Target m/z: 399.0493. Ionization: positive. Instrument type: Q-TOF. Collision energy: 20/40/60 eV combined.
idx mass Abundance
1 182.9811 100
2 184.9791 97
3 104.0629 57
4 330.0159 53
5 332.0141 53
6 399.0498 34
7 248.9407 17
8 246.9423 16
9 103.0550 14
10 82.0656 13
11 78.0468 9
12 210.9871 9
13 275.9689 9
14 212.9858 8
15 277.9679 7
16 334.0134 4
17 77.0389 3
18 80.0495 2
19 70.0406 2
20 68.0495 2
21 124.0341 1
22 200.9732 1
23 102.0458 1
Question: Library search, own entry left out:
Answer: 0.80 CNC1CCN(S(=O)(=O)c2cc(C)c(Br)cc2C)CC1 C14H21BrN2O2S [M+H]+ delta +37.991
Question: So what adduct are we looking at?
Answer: [M+H]+
Question: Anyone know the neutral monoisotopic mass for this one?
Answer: 398.0412
Question: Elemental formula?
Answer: C15H19BrN4O2S
Question: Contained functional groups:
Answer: sulfonamide; benzene ring; piperidine; aryl bromide
Question: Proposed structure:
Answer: Cc1cc(Br)cc(C)c1S(=O)(=O)N1CCCC(n2cncn2)C1
Question: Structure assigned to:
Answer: 1-(4-bromo-2,6-dimethylbenzenesulfonyl)-3-(1H-1,2,4-triazol-1-yl)piperidine
